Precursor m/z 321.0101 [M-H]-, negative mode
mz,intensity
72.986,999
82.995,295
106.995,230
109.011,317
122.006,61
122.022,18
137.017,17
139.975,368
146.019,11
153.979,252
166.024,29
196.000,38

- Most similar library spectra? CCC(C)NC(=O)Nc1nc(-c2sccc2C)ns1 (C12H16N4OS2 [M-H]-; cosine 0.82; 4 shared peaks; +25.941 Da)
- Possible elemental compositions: C12H4F6N2O2 (-1.0 ppm), C10H9F3N4OS2 (+1.2 ppm), C8H11F4N2O3PS (+3.0 ppm), C9H8F2N4O5S (-3.0 ppm), C10H6F4N4O2S (+8.1 ppm); 107 CHNOPSFCl formulas within 10 ppm
- MolecularFormula: C10H9F3N4OS2
- Which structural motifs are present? urea, thiophene, trifluoromethyl
- Structure, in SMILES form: Cc1ccsc1-c1nsc(NC(=O)NCC(F)(F)F)n1
- Identity: 1-[3-(3-methylthiophen-2-yl)-1,2,4-thiadiazol-5-yl]-3-(2,2,2-trifluoroethyl)urea
- MS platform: Bruker timsTOF Pro 2
- Energy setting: 60 eV
- Collision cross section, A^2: 249.1
